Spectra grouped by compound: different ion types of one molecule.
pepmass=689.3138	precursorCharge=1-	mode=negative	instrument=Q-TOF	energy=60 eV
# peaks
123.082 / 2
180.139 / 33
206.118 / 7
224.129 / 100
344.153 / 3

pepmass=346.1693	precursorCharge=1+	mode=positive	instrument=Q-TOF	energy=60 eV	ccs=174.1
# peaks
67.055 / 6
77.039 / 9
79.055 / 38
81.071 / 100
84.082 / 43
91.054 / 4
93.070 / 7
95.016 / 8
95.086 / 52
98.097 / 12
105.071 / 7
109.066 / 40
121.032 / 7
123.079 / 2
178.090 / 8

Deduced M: 345.1605 from 689.3138 as [2M-H]-, 345.1620 from 346.1693 as [M+H]+.
- MolecularFormula: C16H27NO5S
- Give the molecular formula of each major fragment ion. from the [M+H]+ precursor, 109.066 C7H9O+; 95.086 C7H11+; 84.082 C5H10N+; 81.071 C6H9+; 79.055 C6H7+
- Elucidated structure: CC(CS(C)(=O)=O)N(C(=O)CC1(CC(=O)O)CCCC1)C1CC1
